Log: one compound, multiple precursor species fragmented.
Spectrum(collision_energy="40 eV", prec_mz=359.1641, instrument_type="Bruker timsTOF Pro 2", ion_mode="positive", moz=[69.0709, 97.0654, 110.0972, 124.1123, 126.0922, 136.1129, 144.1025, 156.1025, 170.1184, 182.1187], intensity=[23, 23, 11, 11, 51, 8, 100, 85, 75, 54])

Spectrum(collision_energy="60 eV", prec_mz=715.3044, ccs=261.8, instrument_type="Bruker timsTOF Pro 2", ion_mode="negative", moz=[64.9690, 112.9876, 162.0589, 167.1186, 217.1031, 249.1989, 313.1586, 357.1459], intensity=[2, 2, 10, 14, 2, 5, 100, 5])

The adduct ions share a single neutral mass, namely 358.1568 from 359.1641 as [M+H]+; 358.1558 from 715.3044 as [2M-H]-.
FORMULA: C16H26N2O5S
FRAGMENTS: from the [M+H]+ precursor, 144.1025 C7H14NO2+, 126.0922 C7H12NO+, 124.1123 C8H14N+, 97.0654 C6H9O+, 69.0709 C5H9+
SMILES: CCC1C(C(=O)O)CCN1S(=O)(=O)C1CN(C(=O)C2CCCC2)C1
NAME: 1-[(1-cyclopentanecarbonylazetidin-3-yl)sulfonyl]-2-ethylpyrrolidine-3-carboxylic acid
